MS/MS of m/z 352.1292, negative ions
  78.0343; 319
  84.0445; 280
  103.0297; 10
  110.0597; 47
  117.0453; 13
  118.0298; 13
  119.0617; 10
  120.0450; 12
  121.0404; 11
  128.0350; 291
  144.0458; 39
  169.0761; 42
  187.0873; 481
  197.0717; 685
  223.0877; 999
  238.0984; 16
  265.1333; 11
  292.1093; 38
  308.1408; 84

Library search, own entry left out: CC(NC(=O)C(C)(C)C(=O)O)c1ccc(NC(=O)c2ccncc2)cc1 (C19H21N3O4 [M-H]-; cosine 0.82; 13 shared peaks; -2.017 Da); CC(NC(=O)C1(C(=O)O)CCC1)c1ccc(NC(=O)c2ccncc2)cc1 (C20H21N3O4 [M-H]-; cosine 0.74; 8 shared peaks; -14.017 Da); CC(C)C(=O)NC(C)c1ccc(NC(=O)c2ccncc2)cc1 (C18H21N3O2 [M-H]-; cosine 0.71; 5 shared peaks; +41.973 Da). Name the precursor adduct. [M-H]-. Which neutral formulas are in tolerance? C19H19N3O4 (-3.1 ppm), C12H19ClF3N7 (+6.3 ppm), C16H26ClF2NOS (-7.6 ppm); 65 CHNOPSFCl formulas within 10 ppm. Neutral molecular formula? C19H19N3O4. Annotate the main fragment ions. 223.0877 C14H11N2O-; 197.0717 C12H9N2O-; 187.0873 C11H11N2O-. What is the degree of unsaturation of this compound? 12. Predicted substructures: carboxylic acid; amide; benzene ring; pyridine. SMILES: CC(NC(=O)C1(C(=O)O)CC1)c1ccc(NC(=O)c2ccncc2)cc1. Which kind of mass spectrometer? Bruker timsTOF Pro 2. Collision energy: 40 eV. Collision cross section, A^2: 199.8.
